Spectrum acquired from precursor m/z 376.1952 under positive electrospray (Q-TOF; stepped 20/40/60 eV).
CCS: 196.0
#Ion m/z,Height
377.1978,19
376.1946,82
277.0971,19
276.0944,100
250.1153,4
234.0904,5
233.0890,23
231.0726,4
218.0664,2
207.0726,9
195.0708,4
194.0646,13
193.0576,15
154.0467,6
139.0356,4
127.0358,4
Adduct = [M+H]+
Neutral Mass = 375.1871
Precursor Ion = C19H24F2N5O+
Fragments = 276.0944 C14H12F2N3O+; 233.0890 C13H11F2N2+; 193.0576 C10H7F2N2+
Formula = C19H23F2N5O
Rdbe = 10
Groups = primary amine, urea, benzene ring, imidazole, aryl fluoride
Smiles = NCC1CC(NC(=O)NC2CCc3nc(-c4ccc(F)cc4F)cn3C2)C1
